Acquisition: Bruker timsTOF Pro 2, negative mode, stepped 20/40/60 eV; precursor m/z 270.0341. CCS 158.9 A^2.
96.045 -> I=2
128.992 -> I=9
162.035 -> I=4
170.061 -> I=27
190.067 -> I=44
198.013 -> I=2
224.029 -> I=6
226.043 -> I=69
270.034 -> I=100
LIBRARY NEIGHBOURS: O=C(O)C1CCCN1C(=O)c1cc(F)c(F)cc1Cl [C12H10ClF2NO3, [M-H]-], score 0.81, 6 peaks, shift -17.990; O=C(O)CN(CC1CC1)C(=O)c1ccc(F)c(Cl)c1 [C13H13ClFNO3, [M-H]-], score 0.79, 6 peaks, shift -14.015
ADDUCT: [M-H]-
CANDIDATE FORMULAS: C12H11ClFNO3 (+0.8 ppm), C8H10ClN7S (+2.5 ppm), C13H6FN3O3 (+7.6 ppm); 33 CHNOPSFCl formulas within 10 ppm
FORMULA: C12H11ClFNO3
PRECURSOR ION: C12H10ClFNO3-
FRAGMENTS: 226.043 C11H10ClFNO-, 190.067 C11H9FNO-, 170.061 C11H8NO-
SMILES: O=C(O)C1CCCN1C(=O)c1ccc(F)c(Cl)c1
NAME: (2R)-1-(3-chloro-4-fluorobenzoyl)pyrrolidine-2-carboxylic acid
